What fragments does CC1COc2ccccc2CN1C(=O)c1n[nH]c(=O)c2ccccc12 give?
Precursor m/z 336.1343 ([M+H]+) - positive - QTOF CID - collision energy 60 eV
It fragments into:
77.0388:5[C6H5+] 89.0390:12[C7H5+] 90.0347:58[C6H4N+] 102.0341:15[C7H4N+] 116.0497:14[C8H6N+] 117.0452:26[C7H5N2+] 130.0304:37[C8H4NO+] 143.0370:12[C9H5NO+] 144.0427:7 145.0402:33[C8H5N2O+] 154.0403:12[C9H4N3+] 172.0510:100[C9H6N3O+]
CCS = 174.7
